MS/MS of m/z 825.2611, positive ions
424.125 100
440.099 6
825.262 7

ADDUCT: [2M+Na]+
FORMULA: C21H18F3N3O2
INSTRUMENT: Bruker timsTOF Pro 2
COLLISION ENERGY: 20 eV
CCS: 272.5
